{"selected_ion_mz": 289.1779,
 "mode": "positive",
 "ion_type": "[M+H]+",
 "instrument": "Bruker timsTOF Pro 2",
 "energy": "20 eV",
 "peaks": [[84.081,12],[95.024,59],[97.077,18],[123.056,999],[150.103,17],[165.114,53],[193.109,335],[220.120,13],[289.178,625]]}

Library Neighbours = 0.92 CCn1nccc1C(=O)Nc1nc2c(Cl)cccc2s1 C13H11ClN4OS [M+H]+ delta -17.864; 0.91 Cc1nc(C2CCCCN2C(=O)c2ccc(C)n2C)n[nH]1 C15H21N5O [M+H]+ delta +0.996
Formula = C14H20N6O
Fragments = 193.109 C9H13N4O+, 165.114 C8H13N4+, 123.056 C6H7N2O+, 95.024 C4H3N2O+
Groups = amide, piperidine, pyrazole
Name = 1-(1-ethyl-1H-pyrazole-4-carbonyl)-2-(5-methyl-1H-1,2,4-triazol-3-yl)piperidine
Smiles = CCn1cc(C(=O)N2CCCCC2c2n[nH]c(C)n2)cn1
